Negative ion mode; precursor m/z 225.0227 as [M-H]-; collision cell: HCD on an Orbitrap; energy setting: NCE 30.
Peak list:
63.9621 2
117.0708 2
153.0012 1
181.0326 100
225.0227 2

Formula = C10H10O4S
Fragments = 181.0326 C9H9O2S-
Smiles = O=C(O)c1ccc2c(c1)CCCS2(=O)=O
